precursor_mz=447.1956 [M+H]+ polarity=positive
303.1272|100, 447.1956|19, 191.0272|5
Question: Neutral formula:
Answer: C24H26N6OS
Question: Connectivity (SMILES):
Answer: Cc1nc(-n2cccc2)sc1C(=O)N1CCN(CCn2ccnc2-c2ccccc2)CC1
Question: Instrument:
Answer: Orbitrap ID-X
Question: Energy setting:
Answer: 20% (normalized)
